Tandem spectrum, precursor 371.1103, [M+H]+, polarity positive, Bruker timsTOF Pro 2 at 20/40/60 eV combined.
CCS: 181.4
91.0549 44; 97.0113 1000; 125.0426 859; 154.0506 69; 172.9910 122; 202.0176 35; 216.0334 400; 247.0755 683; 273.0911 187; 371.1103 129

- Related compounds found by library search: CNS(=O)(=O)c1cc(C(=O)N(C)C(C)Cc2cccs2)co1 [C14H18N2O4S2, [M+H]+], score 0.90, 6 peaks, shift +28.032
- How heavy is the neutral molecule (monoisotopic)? 370.1021
- Candidate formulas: C11H17F3N6O3S (-1.3 ppm), C16H22N2O4S2 (+2.5 ppm), C11H20FN4O7P (-6.3 ppm), C12H18N8O2S2 (+9.8 ppm); 137 CHNOPSFCl formulas within 10 ppm
- What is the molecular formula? C16H22N2O4S2
- Predicted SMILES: Cc1oc(C(=O)N(C)C(C)Cc2ccsc2)cc1S(=O)(=O)N(C)C
